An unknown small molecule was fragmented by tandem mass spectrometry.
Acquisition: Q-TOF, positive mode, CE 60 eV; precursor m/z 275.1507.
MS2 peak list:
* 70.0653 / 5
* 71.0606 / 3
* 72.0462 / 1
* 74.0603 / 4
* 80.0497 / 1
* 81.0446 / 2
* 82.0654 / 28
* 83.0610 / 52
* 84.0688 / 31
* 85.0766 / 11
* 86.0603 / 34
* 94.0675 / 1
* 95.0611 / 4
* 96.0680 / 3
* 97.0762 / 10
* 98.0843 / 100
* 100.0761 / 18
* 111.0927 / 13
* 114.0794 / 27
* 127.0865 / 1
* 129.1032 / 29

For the [M+H]+ case the neutral comes to 275.1507 - 1.0073 = 274.1434 Da.
Elemental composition C14H18N4O2 (+1.6 ppm, RDBE 8), picked from 12 formulas within 10 ppm.
Explained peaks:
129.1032 C6H13N2O+, loss of C8H6N2O
114.0794 C5H10N2O+, loss of C9H9N2O
98.0843 C5H10N2+, loss of C9H9N2O2
86.0603 C4H8NO+, loss of C10H11N3O
84.0688 C4H8N2+, loss of C10H11N2O2
83.0610 C4H7N2+, loss of C10H12N2O2
82.0654 C5H8N+, loss of C9H11N3O2
Substructure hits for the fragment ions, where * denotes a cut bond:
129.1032 *CN1CCNCC1CO
114.0794 *N1CCNCC1CO
86.0603 *CNCC(*)CO
84.0688 *C1CNCCN1*
Final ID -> C(O)C1CNCCN1Cc1nc(-c2ccccc2)no1 | C14H18N4O2
